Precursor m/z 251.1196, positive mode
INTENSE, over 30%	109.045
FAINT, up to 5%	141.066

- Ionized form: [M+H]+
- Neutral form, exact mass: 250.1118
- Molecular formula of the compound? C13H15FN2O2
- Write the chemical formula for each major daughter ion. 109.045 C7H6F+
- Substructures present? imide, tertiary amine, benzene ring, aryl fluoride
- Connectivity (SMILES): c1cc(CN(CC)C2CC(=O)NC2=O)ccc1F
- Instrument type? Bruker timsTOF Pro 2
- Which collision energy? 20 eV
